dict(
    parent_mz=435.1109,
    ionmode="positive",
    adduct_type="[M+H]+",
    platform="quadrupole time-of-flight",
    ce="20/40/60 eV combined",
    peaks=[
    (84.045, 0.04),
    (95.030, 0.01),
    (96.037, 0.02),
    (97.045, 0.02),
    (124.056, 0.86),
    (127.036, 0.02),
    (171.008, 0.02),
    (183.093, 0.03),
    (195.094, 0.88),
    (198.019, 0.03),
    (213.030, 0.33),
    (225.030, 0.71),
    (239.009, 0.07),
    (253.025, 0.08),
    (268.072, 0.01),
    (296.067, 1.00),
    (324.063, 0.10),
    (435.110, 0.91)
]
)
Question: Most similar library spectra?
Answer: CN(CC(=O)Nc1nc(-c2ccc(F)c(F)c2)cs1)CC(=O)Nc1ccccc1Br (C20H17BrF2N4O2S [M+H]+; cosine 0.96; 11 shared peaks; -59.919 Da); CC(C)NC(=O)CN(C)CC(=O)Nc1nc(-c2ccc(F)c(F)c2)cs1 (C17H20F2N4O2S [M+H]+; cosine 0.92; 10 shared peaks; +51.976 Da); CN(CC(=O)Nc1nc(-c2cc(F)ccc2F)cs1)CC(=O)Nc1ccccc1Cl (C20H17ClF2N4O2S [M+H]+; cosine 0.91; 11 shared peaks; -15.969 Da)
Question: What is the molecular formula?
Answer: C20H17F3N4O2S
Question: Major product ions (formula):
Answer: 198.019 C9H6F2NS+, 84.045 C4H6NO+
Question: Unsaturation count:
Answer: 13
Question: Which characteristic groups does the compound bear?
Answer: amide, tertiary amine, benzene ring, thiazole, aryl fluoride
Question: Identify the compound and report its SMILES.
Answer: CN(CC(=O)Nc1cccc(F)c1)CC(=O)Nc1nc(-c2cc(F)ccc2F)cs1
Question: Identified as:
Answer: N-[4-(2,5-difluorophenyl)-1,3-thiazol-2-yl]-2-({[(3-fluorophenyl)carbamoyl]methyl}(methyl)amino)acetamide
